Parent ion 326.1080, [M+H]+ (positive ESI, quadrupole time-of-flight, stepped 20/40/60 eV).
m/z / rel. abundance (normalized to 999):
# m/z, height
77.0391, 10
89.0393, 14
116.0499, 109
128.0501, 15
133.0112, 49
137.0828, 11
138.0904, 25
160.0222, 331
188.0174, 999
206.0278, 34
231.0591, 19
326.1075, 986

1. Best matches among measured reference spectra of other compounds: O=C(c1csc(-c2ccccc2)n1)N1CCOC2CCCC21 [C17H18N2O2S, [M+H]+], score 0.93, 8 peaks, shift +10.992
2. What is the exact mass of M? 325.0997
3. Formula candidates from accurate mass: C10H20ClF4N3S (+1.4 ppm), C8H17ClFN9S (+2.2 ppm), C16H15N5OS (+3.1 ppm), C18H16ClN3O (+7.8 ppm); 58 CHNOPSFCl formulas within 10 ppm
4. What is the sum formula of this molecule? C16H15N5OS
5. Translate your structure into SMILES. Cc1nnc2n1CCN(C(=O)c1csc(-c3ccccc3)n1)C2
